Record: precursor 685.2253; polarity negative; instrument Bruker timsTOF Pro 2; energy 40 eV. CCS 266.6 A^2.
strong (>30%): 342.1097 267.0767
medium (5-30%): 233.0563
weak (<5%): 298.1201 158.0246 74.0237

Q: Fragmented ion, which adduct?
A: [2M-H]-
Q: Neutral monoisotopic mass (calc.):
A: 343.1168
Q: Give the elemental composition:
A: C17H17N3O5
Q: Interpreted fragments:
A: 342.1097 C17H16N3O5-, 267.0767 C15H11N2O3-, 233.0563 C11H9N2O4-
Q: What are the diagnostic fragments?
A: 74.0237 = glycinate
Q: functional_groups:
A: carboxylic acid; amide; benzene ring; pyridine
Q: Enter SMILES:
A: Cn1c(C(=O)Nc2ccc(CC(=O)NCC(=O)O)cc2)cccc1=O
